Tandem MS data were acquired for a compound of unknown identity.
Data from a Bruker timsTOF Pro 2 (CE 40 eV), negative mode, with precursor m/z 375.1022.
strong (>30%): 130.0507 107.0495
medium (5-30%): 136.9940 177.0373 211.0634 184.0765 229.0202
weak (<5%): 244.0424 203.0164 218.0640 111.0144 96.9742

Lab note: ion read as [M-H]-, so M = 375.1022 + 1.0073 = 376.1095 Da.
Candidates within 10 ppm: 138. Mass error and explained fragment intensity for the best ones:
C16H14F2N6O3 -0.2 ppm, 96%
C18H20N2O5S +0.5 ppm, 100%
C17H18FN4O3P -1.5 ppm, 97%
C9H20ClF2N8O2P -2.3 ppm, 97%
C10H15F2N10O2P +2.6 ppm, 100%
Coverage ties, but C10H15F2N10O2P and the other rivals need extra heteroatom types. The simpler C18H20N2O5S is right (+0.5 ppm; RDBE 10).
Explained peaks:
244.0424 C13H10NO2S-, loss of C5H9NO3
136.9940 C6H3NOS-, loss of C12H16NO4
130.0507 C5H8NO3-, loss of C13H11NO2S
107.0495 C7H7O-, loss of C11H12N2O4S
Fragmentation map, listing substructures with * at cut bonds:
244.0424 *C(=O)Cc1csc(COc2ccc(C)cc2)n1
136.9940 *Cc1nc(CC(*)=O)cs1
130.0507 *N1CCOCC1C(=O)O
107.0495 *Oc1ccc(C)cc1
The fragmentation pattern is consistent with Cc1ccc(OCc2nc(CC(=O)N3CCOCC3C(=O)O)cs2)cc1, formula C18H20N2O5S.
